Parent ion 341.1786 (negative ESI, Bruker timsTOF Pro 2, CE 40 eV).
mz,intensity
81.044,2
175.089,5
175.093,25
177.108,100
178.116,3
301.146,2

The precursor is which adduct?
[M-H]-
Possible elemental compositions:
C13H31ClN4O2S (+0.7 ppm), C19H23FN4O (+0.8 ppm), C21H27ClN2 (-1.2 ppm), C18H30O4S (-1.8 ppm); 43 CHNOPSFCl formulas within 10 ppm
Write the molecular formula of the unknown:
C19H23FN4O
Report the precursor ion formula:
C19H22FN4O-
Output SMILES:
c1(F)cccc(C2(C(=O)NCc3nncn3C3CC3)CCCCC2)c1
